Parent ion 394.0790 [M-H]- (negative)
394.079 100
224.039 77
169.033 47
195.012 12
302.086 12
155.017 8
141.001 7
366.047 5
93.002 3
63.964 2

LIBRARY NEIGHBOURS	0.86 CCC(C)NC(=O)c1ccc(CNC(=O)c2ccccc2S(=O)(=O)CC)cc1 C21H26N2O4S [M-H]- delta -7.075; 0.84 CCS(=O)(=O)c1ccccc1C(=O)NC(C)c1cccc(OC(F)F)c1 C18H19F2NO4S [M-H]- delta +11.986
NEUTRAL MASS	395.0861
FORMULA	C18H21NO5S2
GROUPS	amide, sulfone, benzene ring
SMILES	CCS(=O)(=O)c1ccccc1C(=O)NC(C)c1ccc(S(C)(=O)=O)cc1
INSTRUMENT	Bruker timsTOF Pro 2
COLLISION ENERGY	20 eV
CCS	191.5
